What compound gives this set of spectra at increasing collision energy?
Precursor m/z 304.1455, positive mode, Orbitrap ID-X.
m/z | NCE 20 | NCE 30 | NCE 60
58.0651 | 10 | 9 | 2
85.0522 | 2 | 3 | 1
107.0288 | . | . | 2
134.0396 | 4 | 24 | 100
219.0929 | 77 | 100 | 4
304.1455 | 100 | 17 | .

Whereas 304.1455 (C16H19FN3O2+) is the most intense fragment under gentle conditions, 134.0396 (C8H5FN+) prevails under harsh ones.
- Which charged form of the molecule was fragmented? [M+H]+
- Give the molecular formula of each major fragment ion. 219.0929 C12H12FN2O+; 134.0396 C8H5FN+; 58.0651 C3H8N+
- Neutral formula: C16H18FN3O2
- Structural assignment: N#Cc1ccc(CN2CCOC(C(=O)NC3CC3)C2)c(F)c1
